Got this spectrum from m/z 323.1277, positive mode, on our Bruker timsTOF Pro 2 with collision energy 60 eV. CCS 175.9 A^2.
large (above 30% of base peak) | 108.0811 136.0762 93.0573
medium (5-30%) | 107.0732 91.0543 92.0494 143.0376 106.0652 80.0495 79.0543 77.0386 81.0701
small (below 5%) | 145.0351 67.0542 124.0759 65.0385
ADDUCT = [M+H]+
FORMULA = C15H19ClN4O2
SMILES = C(C(=O)NCc1c(C)cc(C)[nH]c1=O)n1nc(C)c(Cl)c1C
